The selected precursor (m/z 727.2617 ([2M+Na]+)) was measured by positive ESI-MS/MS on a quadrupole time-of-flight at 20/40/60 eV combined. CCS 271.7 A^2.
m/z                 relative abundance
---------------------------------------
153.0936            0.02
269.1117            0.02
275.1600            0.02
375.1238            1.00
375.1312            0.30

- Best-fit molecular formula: C16H21FN4O2S
- What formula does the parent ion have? C32H42F2N8NaO4S2+
- What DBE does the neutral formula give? 8
- Key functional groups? secondary amine, sulfonamide, benzene ring, pyrrolidine, pyrazole, aryl fluoride
- Connectivity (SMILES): CNCC1CCCN1S(=O)(=O)c1ccc(-n2cc(C)cn2)c(F)c1
